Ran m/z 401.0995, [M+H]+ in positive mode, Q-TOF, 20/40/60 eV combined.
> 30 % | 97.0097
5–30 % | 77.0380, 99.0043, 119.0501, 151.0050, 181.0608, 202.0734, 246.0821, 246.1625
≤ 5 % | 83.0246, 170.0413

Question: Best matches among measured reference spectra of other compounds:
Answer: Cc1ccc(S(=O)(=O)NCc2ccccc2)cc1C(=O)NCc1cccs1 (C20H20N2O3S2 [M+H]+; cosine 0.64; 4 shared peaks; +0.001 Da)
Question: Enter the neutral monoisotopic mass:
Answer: 400.0915
Question: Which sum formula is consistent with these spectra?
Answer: C20H20N2O3S2
Question: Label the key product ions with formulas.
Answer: 246.0821 C13H14N2OS+, 119.0501 C8H7O+, 97.0097 C5H5S+
Question: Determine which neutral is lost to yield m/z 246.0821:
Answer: C7H7O2S
Question: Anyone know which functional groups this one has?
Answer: amide, aniline nitrogen, sulfonamide, benzene ring, thiophene
Question: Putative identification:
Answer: 2-(N-phenyl-4-methylbenzenesulfonamido)-N-[(thiophen-2-yl)methyl]acetamide
Question: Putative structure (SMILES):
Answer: Cc1ccc(S(=O)(=O)N(CC(=O)NCc2cccs2)c2ccccc2)cc1
